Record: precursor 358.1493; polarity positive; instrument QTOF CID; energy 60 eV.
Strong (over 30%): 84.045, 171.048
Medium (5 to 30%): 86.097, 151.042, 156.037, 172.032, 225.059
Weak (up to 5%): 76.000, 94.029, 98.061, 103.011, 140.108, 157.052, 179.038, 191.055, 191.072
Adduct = [M+H]+
Neutral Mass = 357.1413
Formula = C15H18F3N5O2
Fragments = 140.108 C8H14NO+; 86.097 C5H12N+; 84.045 C4H6NO+
Smiles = c1(C2CC(=O)N(CC(C)C)C2)nc(-c2cn(C)nc2C(F)(F)F)no1
